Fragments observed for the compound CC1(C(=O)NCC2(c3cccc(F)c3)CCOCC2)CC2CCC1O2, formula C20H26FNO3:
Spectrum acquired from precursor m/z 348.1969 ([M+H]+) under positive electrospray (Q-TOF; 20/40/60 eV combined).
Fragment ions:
abundant (30-100%): 111.0808 [C7H11O+] 348.1974 [C20H27FNO3+]
less abundant (5-30%): 77.0389 [C6H5+] 91.0547 [C7H7+] 93.0702 [C7H9+] 139.0758 [C8H11O2+]
low abundance (0-5%): 83.0860 [C6H11+]
CCS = 180.7
